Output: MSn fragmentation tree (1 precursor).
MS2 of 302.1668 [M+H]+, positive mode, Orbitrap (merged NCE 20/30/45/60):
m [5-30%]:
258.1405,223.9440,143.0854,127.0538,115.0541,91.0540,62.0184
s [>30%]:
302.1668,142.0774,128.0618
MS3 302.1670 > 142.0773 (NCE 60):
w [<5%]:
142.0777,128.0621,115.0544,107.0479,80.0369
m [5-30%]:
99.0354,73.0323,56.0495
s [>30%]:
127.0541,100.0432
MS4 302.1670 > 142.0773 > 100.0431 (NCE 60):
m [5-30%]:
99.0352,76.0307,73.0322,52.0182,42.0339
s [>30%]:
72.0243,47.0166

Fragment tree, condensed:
C17H21FN3O+ -(C11H12O)-> C6H9FN3+ -(C2H4N)-> C4H5FN2+
1. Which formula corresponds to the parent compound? C17H20FN3O
2. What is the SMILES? CCc1ncnc(NCC2(c3ccccc3)CC(O)C2)c1F
3. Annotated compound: (1s,3s)-3-{[(6-ethyl-5-fluoropyrimidin-4-yl)amino]methyl}-3-phenylcyclobutan-1-ol
